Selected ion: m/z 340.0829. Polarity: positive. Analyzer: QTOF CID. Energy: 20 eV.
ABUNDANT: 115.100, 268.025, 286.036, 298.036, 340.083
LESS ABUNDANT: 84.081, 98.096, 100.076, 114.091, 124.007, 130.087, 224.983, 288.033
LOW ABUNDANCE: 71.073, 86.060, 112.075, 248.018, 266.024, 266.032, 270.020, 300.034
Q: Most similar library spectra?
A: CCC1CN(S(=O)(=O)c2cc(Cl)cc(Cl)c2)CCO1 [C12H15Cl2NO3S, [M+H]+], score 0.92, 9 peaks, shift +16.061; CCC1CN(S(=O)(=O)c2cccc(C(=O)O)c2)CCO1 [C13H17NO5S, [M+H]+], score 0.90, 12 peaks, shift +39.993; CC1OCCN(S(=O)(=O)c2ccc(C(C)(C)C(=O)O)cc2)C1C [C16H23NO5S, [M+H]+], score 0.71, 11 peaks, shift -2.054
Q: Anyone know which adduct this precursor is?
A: [M+H]+
Q: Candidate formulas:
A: C13H16F3NO4S (+1.2 ppm), C10H18ClN5O4S (-3.5 ppm), C14H17F4NS2 (+5.2 ppm), C12H14N5O5P (+7.0 ppm); 86 CHNOPSFCl formulas within 10 ppm
Q: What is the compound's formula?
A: C13H16F3NO4S
Q: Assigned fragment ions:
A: 298.036 C10H11F3NO4S+; 286.036 C9H11F3NO4S+; 268.025 C9H9F3NO3S+; 224.983 C7H4F3O3S+; 115.100 C6H13NO+
Q: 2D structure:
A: CCC1CN(S(=O)(=O)c2ccccc2OC(F)(F)F)CCO1
